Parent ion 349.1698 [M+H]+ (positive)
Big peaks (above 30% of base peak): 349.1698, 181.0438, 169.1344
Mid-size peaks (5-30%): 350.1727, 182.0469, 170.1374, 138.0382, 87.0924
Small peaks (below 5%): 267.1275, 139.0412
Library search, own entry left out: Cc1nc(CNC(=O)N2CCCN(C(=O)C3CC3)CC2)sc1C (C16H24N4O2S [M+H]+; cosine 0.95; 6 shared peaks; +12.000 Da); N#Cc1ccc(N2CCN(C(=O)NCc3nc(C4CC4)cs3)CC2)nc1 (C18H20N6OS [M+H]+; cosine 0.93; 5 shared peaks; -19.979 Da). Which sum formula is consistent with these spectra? C17H24N4O2S. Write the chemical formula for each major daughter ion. 181.0438 C8H9N2OS+, 169.1344 C9H17N2O+, 138.0382 C7H8NS+. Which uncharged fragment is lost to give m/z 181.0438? C9H16N2O. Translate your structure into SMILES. CC1CC1C(=O)N1CCN(C(=O)NCc2csc(C3CC3)n2)CC1. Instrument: Bruker timsTOF Pro 2. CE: 20 eV. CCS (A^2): 178.3.
